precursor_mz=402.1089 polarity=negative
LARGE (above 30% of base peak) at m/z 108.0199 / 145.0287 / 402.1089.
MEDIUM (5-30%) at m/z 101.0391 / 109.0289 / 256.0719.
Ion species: [M-H]-. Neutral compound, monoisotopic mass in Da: 403.1168. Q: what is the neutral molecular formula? C22H17N3O5. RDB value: 16. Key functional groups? amide; benzene ring; pyrazole. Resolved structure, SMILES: O=C(Nc1cnn(CC2COc3ccccc3O2)c1)c1cc(=O)c2ccccc2o1. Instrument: Orbitrap ID-X. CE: merged NCE 20/30/60.
